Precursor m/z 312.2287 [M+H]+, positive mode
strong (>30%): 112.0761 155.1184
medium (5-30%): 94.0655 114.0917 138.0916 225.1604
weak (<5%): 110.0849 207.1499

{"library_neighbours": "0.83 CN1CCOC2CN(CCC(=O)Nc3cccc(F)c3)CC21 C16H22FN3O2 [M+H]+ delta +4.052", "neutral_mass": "311.2209", "formula": "C16H29N3O3", "smiles": "CCCC(=O)N1CCC(C(=O)NCCN2CCOCC2)CC1", "instrument": "Bruker timsTOF Pro 2", "collision_energy": "40 eV", "ccs": "168.7"}
